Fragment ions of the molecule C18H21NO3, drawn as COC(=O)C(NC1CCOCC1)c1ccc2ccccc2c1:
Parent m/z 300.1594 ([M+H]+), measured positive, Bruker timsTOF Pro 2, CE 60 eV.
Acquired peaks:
m/z 115.0550,4% / 127.0550,31% = C10H7+ / 128.0628,55% = C10H8+ / 141.0708,9% = C11H9+ / 143.0861,3% = C11H11+ / 155.0499,100% = C11H7O+ / 171.0810,14% = C12H11O+.
CCS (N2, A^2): 174.5
